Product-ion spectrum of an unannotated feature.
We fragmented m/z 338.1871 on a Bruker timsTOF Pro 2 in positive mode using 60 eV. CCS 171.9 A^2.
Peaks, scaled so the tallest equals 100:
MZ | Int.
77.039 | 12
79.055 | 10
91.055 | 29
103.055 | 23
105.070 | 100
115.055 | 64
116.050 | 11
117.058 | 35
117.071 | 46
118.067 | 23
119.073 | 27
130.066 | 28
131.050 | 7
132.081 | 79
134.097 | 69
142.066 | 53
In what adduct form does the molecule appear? [M+H]+. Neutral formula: C20H23N3O2. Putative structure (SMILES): CNC(=O)c1cccc(CCNC(=O)N2CCc3ccccc3C2)c1.
